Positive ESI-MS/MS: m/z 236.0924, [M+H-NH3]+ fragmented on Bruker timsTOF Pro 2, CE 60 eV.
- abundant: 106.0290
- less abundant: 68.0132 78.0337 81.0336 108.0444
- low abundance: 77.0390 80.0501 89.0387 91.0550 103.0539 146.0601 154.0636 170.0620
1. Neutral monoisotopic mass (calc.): 252.1110
2. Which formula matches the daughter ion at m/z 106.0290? C6H4NO+
3. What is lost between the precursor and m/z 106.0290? C6H10O3
4. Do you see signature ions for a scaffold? 77.0390 = phenyl
5. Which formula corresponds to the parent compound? C12H16N2O4
6. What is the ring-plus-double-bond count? 6
7. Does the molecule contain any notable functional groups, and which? amide, phenol, alcohol, benzene ring
8. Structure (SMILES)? CC(C)C(O)C(=O)Nc1ccc(O)cc1C(N)=O
